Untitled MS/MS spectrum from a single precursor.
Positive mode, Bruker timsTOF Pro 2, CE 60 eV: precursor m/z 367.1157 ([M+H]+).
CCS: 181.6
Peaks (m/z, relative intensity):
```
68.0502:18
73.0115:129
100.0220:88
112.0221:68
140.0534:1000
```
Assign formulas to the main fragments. 140.0534 C7H10NS+; 112.0221 C5H6NS+; 100.0220 C4H6NS+. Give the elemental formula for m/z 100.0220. C4H6NS+. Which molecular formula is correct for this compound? C17H22N2O3S2. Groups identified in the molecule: sulfonamide; benzene ring; thiazole. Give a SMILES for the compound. Cc1csc(C(C)(C)NS(=O)(=O)c2cccc3c2OC(C)(C)C3)n1.
